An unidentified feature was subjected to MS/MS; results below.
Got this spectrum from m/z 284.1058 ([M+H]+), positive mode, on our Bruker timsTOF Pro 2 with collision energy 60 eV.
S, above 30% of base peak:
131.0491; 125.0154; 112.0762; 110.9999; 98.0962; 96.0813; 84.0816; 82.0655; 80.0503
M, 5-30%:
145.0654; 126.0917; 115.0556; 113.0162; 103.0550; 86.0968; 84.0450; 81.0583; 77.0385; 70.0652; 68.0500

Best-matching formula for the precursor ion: C14H19ClNO3+
Neutral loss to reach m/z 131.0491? C5H12ClNO2
Anyone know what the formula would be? C14H18ClNO3
Q: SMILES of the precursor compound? COCC(=O)N1CCC(Oc2ccccc2Cl)CC1
